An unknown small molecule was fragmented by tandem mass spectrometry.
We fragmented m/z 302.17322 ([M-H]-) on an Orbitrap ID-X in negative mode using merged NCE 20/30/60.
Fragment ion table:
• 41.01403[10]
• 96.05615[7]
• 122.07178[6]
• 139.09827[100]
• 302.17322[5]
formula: C14H21N7O
groups: urea; pyrazole
smiles: CCc1nc(C(C)NC(=O)NC2CCCc3cn[nH]c32)n[nH]1
